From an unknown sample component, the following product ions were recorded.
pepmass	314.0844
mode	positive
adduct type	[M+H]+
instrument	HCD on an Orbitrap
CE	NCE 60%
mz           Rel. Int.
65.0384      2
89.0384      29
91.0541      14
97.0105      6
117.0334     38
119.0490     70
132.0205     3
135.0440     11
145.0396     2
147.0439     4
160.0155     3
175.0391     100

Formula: C17H15NO3S
Smiles: COc1cccc2cc(C(=O)Nc3ccccc3SC)oc12
